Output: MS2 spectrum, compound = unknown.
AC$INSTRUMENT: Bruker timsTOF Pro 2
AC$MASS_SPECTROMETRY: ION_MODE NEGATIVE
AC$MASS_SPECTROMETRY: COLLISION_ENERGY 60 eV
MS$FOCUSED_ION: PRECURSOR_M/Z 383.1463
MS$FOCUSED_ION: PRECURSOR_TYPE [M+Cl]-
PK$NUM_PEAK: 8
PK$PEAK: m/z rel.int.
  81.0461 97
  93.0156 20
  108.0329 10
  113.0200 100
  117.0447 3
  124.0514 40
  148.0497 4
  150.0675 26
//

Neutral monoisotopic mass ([M+Cl]-): 383.1463 - 34.9694 = 348.1769 Da
Entry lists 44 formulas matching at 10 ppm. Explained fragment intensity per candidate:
C15H23F3N4O2 -1.2 ppm, 98%
C18H22F2N4O +2.1 ppm, 100%
C10H21FN10O3 -3.8 ppm, 99%
C18H25FN4S -4.3 ppm, 99%
C11H19F3N10 +6.5 ppm, 100%
Both C18H22F2N4O and C11H19F3N10 annotate the same product ions, yet the formula is C18H22F2N4O (+2.1 ppm, RDBE 9).
Sub-formulas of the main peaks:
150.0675 C7H8N3O-, loss of C11H14ClF2N
148.0497 C7H6N3O-, loss of C11H16ClF2N
124.0514 C5H6N3O-, loss of C13H16ClF2N
113.0200 C6H3F2-, loss of C12H19ClN4O
81.0461 C4H5N2-, loss of C14H17ClF2N2O
Observed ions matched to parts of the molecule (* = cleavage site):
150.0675 *CC(*)NC(=O)c1c[nH]c(C)n1
148.0497 *CC(*)NC(=O)c1c[nH]c(C)n1
124.0514 *NC(=O)c1c[nH]c(C)n1
113.0200 *c1ccc(F)c(F)c1
This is N-[2-(3,4-difluorophenyl)-1-(propan-2-yl)pyrrolidin-3-yl]-2-methyl-1H-imidazole-4-carboxamide (C18H22F2N4O): CC(C)N1CCC(NC(=O)c2c[nH]c(C)n2)C1c1ccc(F)c(F)c1
